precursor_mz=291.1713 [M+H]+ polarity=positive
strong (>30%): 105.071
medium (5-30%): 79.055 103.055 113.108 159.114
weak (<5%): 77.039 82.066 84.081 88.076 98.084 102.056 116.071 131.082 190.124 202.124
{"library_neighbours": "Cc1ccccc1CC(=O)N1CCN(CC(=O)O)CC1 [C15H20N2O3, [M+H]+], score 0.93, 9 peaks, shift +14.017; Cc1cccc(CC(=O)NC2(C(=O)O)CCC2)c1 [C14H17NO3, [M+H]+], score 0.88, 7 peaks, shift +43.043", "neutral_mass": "290.1630", "candidate_formulas": "C16H22N2O3 (+3.4 ppm), C16H22F4 (-6.0 ppm), C9H19FN8O2 (+8.7 ppm), C11H20F2N6O (-9.1 ppm); 16 CHNOPSFCl formulas within 10 ppm", "formula": "C16H22N2O3", "fragments": "159.114 C7H15N2O2+; 113.108 C6H13N2+; 105.071 C8H9+", "smiles": "CC(C(=O)N1CCCN(CC(=O)O)CC1)c1ccccc1", "name": "2-[4-(2-phenylpropanoyl)-1,4-diazepan-1-yl]acetic acid", "instrument": "Bruker timsTOF Pro 2", "collision_energy": "40 eV"}
